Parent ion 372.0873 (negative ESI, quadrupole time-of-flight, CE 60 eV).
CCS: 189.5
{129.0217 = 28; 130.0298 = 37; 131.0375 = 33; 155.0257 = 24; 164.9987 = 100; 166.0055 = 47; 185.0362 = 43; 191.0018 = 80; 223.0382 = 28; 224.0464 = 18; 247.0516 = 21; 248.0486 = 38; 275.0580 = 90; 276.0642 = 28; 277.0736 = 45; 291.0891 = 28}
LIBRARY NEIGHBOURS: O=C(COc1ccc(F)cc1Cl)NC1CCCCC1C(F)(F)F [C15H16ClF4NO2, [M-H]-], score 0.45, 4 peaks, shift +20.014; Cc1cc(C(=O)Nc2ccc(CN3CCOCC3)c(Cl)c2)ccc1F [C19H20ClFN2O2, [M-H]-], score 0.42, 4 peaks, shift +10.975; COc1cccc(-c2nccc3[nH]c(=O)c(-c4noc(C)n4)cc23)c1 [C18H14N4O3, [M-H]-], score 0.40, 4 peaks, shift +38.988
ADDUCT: [M-H]-
NEUTRAL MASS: 373.0942
FORMULA: C17H16ClN5O3
RDBE: 12
SMILES: Cn1ncc2c1CCN(C(=O)c1cc3c(cc1Cl)NC(=O)C3)C2C(N)=O
